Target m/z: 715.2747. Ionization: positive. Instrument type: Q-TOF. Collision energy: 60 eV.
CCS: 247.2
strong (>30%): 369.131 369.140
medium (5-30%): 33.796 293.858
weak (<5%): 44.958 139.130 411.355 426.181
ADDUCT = [2M+Na]+
NEUTRAL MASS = 346.1430
FORMULA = C20H18N4O2
